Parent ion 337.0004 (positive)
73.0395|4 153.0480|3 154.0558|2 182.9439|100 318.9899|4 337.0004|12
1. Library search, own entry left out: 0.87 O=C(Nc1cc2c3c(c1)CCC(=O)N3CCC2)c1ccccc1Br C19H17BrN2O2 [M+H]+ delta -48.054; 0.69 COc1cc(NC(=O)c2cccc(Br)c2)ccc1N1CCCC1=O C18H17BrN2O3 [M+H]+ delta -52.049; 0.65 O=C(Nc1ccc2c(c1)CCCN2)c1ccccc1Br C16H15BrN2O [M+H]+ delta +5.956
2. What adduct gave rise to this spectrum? [M+H]+
3. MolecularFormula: C14H13BrN2OS
4. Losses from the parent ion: H2O (water) to 318.9899
5. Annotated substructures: ketone, thioether, benzene ring, pyrimidine, aryl bromide
6. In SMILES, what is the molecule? Cc1cc(C)nc(SCC(=O)c2ccc(Br)cc2)n1
7. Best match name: 1-(4-Bromophenyl)-2-[(4,6-dimethylpyrimidin-2-yl)thio]ethanone
8. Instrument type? Orbitrap ID-X
9. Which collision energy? NCE 30%
